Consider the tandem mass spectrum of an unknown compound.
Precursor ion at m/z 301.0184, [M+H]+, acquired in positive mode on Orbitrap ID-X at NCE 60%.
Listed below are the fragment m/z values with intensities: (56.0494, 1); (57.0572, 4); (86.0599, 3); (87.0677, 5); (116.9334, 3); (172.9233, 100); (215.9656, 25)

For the [M+H]+ case the neutral comes to 301.0184 - 1.0073 = 300.0111 Da.
Elemental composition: C11H13BrN2O3, +0.6 ppm, RDBE 6.
Assign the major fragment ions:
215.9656 C7H7BrNO2+, loss of C4H7NO
172.9233 C5H2BrO2+, loss of C6H12N2O
87.0677 C4H9NO+, loss of C7H5BrNO2
86.0599 C4H8NO+, loss of C7H6BrNO2
57.0572 C3H7N+, loss of C8H7BrNO3
Verdict: CCC1C(=O)NCCN1C(=O)c1ccc(Br)o1 (formula C11H13BrN2O3).
